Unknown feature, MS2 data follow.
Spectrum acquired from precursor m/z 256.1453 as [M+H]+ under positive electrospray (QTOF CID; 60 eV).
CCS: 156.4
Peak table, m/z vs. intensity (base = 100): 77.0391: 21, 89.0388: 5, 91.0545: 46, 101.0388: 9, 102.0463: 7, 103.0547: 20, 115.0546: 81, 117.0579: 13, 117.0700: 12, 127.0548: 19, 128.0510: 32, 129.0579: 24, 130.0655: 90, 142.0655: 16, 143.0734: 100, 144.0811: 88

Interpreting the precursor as [M+H]+ gives M = 256.1453 - 1.0073, i.e. 255.1380 Da.
formula_candidates=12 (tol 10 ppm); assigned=C15H17N3O; error=+3.4 ppm; rdbe=9
Assigned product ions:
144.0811 C10H10N+, loss of C5H8N2O
143.0734 C10H9N+, loss of C5H9N2O
142.0655 C10H8N+, loss of C5H10N2O
130.0655 C9H8N+, loss of C6H10N2O; indolylmethyl (quinolinium)
129.0579 C9H7N+, loss of C6H11N2O
128.0510 C9H6N+, loss of C6H12N2O
127.0548 C10H7+, loss of C5H11N3O
115.0546 C9H7+, loss of C6H11N3O
77.0391 C6H5+, loss of C9H13N3O; phenyl
Substructures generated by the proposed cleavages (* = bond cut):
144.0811 *Cn1cc(C)c2ccccc21
143.0734 *Cn1cc(C)c2ccccc21
142.0655 *Cn1cc(C)c2ccccc21
130.0655 *n1cc(C)c2ccccc21
Best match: C(#N)CCN(C)C(=O)Cn1cc(C)c2ccccc21 [C15H17N3O]
